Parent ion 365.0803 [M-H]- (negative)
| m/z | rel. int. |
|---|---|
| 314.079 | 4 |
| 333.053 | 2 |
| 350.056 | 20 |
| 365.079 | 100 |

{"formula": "C19H15ClN4O2", "groups": "amide, methoxy, benzene ring, pyridine, indole, aryl chloride", "smiles": "COc1c(Cl)cc2c([nH]c3cnccc32)c1NC(=O)c1cccnc1C", "instrument": "Orbitrap ID-X", "collision_energy": "NCE 20"}
